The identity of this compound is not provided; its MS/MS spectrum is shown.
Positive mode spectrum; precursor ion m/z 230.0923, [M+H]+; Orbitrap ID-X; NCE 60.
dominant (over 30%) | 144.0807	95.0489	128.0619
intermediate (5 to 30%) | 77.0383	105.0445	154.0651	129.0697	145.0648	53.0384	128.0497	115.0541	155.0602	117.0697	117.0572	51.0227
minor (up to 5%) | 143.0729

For [M+H]+ the neutral molecule weighs 230.0923 - 1.0073 = 229.0850.
Within 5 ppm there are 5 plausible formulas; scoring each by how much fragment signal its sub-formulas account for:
C12H11N3O2 -0.4 ppm, 100%
C9H15ClF3N +2.2 ppm, 3%
C7H12ClN7 +3.3 ppm, 18%
C7H14F3N3S -4.5 ppm, 9%
Second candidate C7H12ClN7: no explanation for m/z 155.0602. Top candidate C12H11N3O2: C10H7N2+.
Formula C12H11N3O2 matches the most product ion signal (-0.4 ppm, 9 rings plus double bonds).
Proposed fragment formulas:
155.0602 C10H7N2+, loss of C2H5NO2
77.0383 C6H5+, loss of C6H7N3O2; phenyl
Bond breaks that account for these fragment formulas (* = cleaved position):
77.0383 *c1ccccc1
Identified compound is 5-cyclopropyl-1-phenyl-1H-1,2,3-triazole-4-carboxylic acid; C12H11N3O2; O=C(O)c1nnn(-c2ccccc2)c1C1CC1
